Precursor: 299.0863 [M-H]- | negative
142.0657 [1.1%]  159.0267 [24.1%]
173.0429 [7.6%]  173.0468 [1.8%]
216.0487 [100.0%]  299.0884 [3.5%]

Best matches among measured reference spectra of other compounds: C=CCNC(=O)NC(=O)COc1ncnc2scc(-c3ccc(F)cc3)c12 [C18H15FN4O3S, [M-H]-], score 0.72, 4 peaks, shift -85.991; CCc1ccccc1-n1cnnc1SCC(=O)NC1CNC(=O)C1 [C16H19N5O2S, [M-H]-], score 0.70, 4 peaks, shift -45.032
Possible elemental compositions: C14H10F2N6 (+0.3 ppm), C16H16N2O2S (+1.1 ppm), C13H17FN2O3S (-2.7 ppm), C9H19ClFN4O2P (+5.9 ppm); 48 CHNOPSFCl formulas within 10 ppm
Chemical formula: C16H16N2O2S
Please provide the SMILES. C=CCNC(=O)NC(=O)CSc1ccc2ccccc2c1
MS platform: Bruker timsTOF Pro 2
Which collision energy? 20 eV
CCS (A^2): 175.5
